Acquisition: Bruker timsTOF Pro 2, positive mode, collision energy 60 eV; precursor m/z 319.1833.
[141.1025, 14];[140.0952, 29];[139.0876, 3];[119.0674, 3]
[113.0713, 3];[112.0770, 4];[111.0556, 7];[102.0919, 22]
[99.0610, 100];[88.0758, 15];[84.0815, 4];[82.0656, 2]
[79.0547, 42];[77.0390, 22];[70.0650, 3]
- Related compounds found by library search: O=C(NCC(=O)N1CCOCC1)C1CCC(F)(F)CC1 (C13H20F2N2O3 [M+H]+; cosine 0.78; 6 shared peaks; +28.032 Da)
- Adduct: [M+H]+
- Possible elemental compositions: C15H24F2N2O3 (+1.6 ppm), C23H23F (-7.4 ppm), C21H22N2O (+8.8 ppm); 27 CHNOPSFCl formulas within 10 ppm
- Molecular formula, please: C15H24F2N2O3
- Structure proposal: C1(C(=O)N2CCCN(CCOC)C(=O)C2)CCC(F)(F)CC1
